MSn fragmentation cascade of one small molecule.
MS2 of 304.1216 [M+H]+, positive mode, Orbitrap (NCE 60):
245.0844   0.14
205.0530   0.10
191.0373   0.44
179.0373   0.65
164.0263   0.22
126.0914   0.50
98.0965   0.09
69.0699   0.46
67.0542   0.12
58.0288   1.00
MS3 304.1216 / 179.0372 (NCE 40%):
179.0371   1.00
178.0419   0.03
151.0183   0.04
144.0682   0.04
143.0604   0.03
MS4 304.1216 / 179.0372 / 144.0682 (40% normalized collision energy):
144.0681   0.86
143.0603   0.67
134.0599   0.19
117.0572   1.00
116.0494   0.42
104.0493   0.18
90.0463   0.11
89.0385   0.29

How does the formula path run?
C16H19ClN3O+, minus C7H11NO gives C9H8ClN2+, minus Cl gives C9H8N2+
Which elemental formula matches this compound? C16H18ClN3O
What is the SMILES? CNC(=O)C1CCN(c2ccnc3c(Cl)cccc23)CC1
